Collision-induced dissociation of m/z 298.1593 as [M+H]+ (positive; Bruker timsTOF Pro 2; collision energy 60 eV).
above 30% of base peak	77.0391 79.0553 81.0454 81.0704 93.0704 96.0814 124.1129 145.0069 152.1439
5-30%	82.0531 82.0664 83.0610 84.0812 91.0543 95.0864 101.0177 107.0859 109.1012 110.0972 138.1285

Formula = C14H23N3O2S
Groups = sulfonamide, piperidine, imidazole
Smiles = Cn1cnc(S(=O)(=O)N2CCC3(CCCCC3)CC2)c1
